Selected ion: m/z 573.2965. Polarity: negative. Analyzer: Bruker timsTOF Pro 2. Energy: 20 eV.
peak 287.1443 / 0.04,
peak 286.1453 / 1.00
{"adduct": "[2M-H]-", "formula": "C17H21NO3", "fragments": "286.1453 C17H20NO3-", "rdbe": "8"}
